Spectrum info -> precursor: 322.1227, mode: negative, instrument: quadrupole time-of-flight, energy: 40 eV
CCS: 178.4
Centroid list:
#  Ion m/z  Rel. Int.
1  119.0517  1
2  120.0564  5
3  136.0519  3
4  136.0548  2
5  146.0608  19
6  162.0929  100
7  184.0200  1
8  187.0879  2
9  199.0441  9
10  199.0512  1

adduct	[M-H]-
candidate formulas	C15H21N3O3S (-1.2 ppm), C15H18F5NO (-2.7 ppm), C18H17N3O3 (+9.2 ppm); 44 CHNOPSFCl formulas within 10 ppm
formula	C15H21N3O3S
fragments	199.0441 C9H11O3S-
groups	methoxy; sulfonamide; benzene ring; pyrazole
smiles	Cn1cc(NS(=O)(=O)c2cc(C)c(OC)cc2C)c(CC)n1
